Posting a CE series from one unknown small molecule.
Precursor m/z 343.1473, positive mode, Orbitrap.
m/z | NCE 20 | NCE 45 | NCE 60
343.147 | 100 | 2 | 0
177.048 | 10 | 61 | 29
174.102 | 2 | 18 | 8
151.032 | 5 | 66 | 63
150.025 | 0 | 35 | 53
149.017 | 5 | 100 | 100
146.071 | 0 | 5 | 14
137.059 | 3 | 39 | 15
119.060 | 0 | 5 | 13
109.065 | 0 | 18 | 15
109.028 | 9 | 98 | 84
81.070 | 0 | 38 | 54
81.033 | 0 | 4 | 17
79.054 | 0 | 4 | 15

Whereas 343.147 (C19H23N2O2S+) is the most intense fragment under gentle conditions, 149.017 (C7H5N2S+) prevails under harsh ones.
State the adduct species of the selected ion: [M+H]+. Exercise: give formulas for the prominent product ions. 177.048 C9H9N2S+, 151.032 C7H7N2S+, 150.025 C7H6N2S+, 149.017 C7H5N2S+, 137.059 C8H9O2+, 119.060 C7H7N2+, 109.065 C7H9O+, 109.028 C6H5O2+. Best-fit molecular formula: C19H22N2O2S. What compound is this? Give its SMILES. CCC(C)Oc1ccc(OCCSc2nc3ccccc3[nH]2)cc1. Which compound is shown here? 4-(2-benzimidazol-2-ylthioethoxy)-1-(methylpropoxy)benzene.
